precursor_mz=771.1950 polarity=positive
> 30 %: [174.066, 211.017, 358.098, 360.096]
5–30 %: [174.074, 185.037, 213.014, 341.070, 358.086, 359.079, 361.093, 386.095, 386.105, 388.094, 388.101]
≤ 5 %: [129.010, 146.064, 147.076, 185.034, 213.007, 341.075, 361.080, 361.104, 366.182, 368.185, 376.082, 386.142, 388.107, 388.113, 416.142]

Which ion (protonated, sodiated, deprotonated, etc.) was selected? [2M+H]+. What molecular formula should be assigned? C18H16ClN5O3. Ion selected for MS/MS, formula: C36H33Cl2N10O6+. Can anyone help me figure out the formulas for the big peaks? 185.037 C9H10ClO2+. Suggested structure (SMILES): Cc1c(NC(=O)c2cc(Cl)c3c(c2)OCCCO3)cccc1-n1cnnn1. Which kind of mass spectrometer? Bruker timsTOF Pro 2. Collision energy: 40 eV. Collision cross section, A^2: 281.2.
